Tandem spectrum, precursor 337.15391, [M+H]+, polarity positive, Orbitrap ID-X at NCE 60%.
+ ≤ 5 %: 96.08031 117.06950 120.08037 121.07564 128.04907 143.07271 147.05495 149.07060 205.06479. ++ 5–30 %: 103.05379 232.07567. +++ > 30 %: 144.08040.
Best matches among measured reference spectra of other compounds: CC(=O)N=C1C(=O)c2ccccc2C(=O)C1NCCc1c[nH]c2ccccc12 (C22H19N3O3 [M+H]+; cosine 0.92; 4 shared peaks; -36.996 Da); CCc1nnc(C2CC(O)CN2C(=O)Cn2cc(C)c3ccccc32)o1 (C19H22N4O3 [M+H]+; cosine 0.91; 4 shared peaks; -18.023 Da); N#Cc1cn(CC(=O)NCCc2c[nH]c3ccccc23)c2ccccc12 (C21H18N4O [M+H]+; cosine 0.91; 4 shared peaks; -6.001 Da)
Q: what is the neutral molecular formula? C20H20N2O3
What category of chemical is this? Carboxylic acids and derivatives / Amino acids, peptides, and analogues
Structure, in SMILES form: C(=O)(O)C(Cc1ccccc1)NC(=O)Cn1c(C)cc2ccccc21
What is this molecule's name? EiM08-12773
